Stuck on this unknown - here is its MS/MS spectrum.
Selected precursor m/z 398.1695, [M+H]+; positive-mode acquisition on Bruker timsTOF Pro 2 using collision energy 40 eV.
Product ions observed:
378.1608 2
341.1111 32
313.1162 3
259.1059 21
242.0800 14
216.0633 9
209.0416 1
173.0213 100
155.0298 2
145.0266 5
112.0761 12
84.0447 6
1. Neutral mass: 397.1613
2. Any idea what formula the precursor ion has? C19H23F3N3O3+
3. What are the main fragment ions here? 341.1111 C16H16F3N2O3+, 259.1059 C12H14F3N2O+, 173.0213 C8H4F3O+
4. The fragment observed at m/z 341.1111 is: C16H16F3N2O3+
5. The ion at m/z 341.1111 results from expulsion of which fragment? C3H7N
6. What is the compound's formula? C19H22F3N3O3
7. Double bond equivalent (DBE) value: 9
8. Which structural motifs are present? amide; lactam; benzene ring; piperazine; trifluoromethyl
9. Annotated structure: CCN1CC(C(=O)N2CCN(C(=O)c3cccc(C(F)(F)F)c3)CC2)CC1=O
